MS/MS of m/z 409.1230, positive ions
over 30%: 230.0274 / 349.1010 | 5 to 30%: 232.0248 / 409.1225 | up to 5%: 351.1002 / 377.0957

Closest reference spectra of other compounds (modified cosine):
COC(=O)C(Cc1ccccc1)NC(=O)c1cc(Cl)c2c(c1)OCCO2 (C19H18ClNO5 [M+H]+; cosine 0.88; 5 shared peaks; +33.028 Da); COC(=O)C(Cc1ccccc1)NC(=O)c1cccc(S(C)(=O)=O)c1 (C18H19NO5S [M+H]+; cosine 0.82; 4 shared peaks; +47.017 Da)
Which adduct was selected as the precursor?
[M+H]+
Neutral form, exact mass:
408.1144
Composition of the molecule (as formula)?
C22H20N2O4S
Determine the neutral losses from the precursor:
CH4O (methanol) to 377.0957
What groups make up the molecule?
ester; amide; methoxy; benzene ring; thiophene
Structure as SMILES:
COC(=O)C(Cc1ccccc1)NC(=O)c1cccc(NC(=O)c2cccs2)c1
MS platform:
Bruker timsTOF Pro 2
CE:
20 eV
Collision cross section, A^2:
195.3
